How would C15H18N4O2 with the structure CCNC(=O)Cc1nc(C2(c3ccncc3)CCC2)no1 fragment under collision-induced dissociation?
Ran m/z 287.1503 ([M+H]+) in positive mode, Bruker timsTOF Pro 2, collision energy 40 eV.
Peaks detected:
mz,intensity
72.0452,22
104.0501,121
114.0555,23
117.0578,54
119.0609,28
130.0656,65
131.0611,243
132.0811,22
146.0716,999
172.0510,38
187.0746,74
214.0617,390
259.1197,283
